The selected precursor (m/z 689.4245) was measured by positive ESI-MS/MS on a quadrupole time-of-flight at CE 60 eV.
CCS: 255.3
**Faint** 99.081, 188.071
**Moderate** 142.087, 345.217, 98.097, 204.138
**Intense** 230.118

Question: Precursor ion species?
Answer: [2M+H]+
Question: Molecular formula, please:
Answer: C20H28N2O3
Question: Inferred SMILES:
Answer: CCCn1c(C)c(C(=O)N2CCC(C)C(O)C2)c2cc(OC)ccc21
